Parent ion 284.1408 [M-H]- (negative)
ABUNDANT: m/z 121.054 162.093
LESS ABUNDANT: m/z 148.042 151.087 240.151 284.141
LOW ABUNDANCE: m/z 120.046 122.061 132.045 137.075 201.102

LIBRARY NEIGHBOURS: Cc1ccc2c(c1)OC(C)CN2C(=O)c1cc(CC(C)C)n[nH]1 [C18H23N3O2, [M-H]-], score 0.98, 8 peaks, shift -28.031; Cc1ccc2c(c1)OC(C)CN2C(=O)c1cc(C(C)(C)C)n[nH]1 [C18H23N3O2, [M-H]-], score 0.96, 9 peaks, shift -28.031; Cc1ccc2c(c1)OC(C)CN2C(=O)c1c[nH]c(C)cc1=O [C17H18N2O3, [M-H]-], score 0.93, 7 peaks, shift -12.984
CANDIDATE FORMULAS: C9H19N9S (-1.2 ppm), C16H19N3O2 (+1.2 ppm), C10H25Cl2N5 (-2.2 ppm); 22 CHNOPSFCl formulas within 10 ppm
FORMULA: C16H19N3O2
PRECURSOR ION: C16H18N3O2-
FRAGMENTS: 162.093 C10H12NO-, 148.042 C8H6NO2-, 121.054 C7H7NO-
NAME: 4-(3-ethyl-1H-pyrazole-5-carbonyl)-2,7-dimethyl-3,4-dihydro-2H-1,4-benzoxazine
SMILES: CCc1cc(C(=O)N2CC(C)Oc3cc(C)ccc32)[nH]n1
INSTRUMENT: Bruker timsTOF Pro 2
COLLISION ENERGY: stepped 20/40/60 eV
CCS: 172.7
